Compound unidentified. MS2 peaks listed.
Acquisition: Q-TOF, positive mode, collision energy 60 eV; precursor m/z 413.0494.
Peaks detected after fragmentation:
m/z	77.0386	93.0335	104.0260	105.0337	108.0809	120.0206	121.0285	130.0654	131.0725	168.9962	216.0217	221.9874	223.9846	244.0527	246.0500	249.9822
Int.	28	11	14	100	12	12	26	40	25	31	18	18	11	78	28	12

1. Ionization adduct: [M+H]+
2. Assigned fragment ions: 168.9962 C7H5O3S+; 131.0725 C9H9N+; 130.0654 C9H8N+; 105.0337 C7H5O+; 77.0386 C6H5+
3. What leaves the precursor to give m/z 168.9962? C11H14Cl2N2
4. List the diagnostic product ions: 105.0337 = benzoyl; 77.0386 = phenyl
5. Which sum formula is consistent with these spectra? C18H18Cl2N2O3S
6. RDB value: 10
7. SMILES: CN(C)S(=O)(=O)c1cccc(C(=O)N2CCCc3cc(Cl)cc(Cl)c32)c1
8. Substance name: 3-(6,8-dichloro-1,2,3,4-tetrahydroquinoline-1-carbonyl)-N,N-dimethylbenzene-1-sulfonamide
